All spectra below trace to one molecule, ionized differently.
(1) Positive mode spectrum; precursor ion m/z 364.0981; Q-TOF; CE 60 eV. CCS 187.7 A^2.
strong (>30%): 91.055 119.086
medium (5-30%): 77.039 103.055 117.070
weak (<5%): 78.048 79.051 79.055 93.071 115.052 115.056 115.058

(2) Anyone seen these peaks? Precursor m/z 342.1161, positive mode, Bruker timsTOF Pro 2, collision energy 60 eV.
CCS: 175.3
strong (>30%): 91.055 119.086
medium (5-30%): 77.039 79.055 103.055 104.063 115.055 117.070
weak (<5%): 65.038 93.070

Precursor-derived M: 341.1089 from 364.0981 as [M+Na]+, 341.1088 from 342.1161 as [M+H]+.
- Predicted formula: C19H19NO3S
- Determine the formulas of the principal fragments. from the [M+H]+ precursor, 119.086 C9H11+; 117.070 C9H9+; 104.063 C8H8+; 103.055 C8H7+; 91.055 C7H7+
- Report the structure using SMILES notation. Cc1ccc(C)c(CS(=O)(=O)Cc2cc(-c3ccccc3)on2)c1
